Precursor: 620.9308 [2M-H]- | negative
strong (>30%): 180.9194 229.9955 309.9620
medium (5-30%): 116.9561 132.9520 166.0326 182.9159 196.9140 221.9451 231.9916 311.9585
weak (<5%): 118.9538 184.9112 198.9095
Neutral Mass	310.9689
Formula	C9H10ClNO5S2
Fragments	309.9620 C9H9ClNO5S2-; 229.9955 C8H8NO3S2-; 180.9194 C4H2ClO2S2-; 116.9561 C4H2ClS-
Smiles	O=C(O)C1COCCN1S(=O)(=O)c1ccc(Cl)s1
Instrument	Bruker timsTOF Pro 2
Collision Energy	40 eV
Ccs	217.8
